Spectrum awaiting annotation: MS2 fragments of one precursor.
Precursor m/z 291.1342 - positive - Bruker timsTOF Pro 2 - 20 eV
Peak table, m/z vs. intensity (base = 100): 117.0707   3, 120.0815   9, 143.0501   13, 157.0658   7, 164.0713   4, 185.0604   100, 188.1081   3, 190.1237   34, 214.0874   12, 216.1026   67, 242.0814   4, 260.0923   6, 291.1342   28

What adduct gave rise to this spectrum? [M+H]+. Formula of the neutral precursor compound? C15H18N2O4. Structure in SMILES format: CN1C(=O)CCC(C(=O)NCC(=O)O)C1c1ccccc1. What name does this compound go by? 2-[(1-methyl-6-oxo-2-phenylpiperidin-3-yl)formamido]acetic acid.
